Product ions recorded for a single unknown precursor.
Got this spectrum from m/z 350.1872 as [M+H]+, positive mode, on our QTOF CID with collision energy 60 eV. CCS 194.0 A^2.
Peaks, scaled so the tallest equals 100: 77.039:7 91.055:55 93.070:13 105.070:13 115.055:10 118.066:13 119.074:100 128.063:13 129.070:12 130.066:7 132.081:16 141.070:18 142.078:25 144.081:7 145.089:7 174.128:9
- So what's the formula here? C21H23N3O2
- Substructures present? amide; benzene ring; imidazole
- Structure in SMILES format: O=C(COCC1CC1)NCc1ccc(Cn2cnc3ccccc32)cc1
